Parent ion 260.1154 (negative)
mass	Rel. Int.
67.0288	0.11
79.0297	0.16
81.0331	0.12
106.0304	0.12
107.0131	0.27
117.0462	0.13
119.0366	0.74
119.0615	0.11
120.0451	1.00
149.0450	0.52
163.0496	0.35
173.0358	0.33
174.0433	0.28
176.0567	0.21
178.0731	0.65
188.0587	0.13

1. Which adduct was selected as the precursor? [M-H]-
2. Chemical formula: C12H15N5O2
3. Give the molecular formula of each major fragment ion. 188.0587 C8H6N5O-, 178.0731 C7H8N5O-, 176.0567 C7H6N5O-, 174.0433 C7H4N5O-, 119.0366 C5H3N4-
4. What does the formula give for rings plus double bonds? 8
5. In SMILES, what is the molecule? Cn1ncc2c(=O)[nH]c(N3CC(O)C4(CC4)C3)nc21
6. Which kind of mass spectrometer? Bruker timsTOF Pro 2
7. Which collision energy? 60 eV
8. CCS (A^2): 164.1
